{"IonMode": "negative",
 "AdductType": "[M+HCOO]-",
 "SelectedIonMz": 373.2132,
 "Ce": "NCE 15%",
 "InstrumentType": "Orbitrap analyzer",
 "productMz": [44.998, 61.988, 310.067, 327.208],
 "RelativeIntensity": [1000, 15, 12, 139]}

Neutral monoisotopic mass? 328.2151. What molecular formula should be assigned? C20H28N2O2. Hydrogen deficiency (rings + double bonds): 8. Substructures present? amide; lactam; benzene ring. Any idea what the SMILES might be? Cc1ccc(CN2CC(C(=O)NC3CCCCCC3)CC2=O)cc1.
